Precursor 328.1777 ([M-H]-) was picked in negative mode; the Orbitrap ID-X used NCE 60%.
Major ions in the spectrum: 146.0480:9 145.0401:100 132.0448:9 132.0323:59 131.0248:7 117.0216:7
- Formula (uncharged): C17H23N5O2
- Anyone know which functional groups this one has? amide, methoxy, pyridine
- 2D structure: COc1ccc(-c2cn(CC(=O)NC3CCCCCC3)nn2)cn1
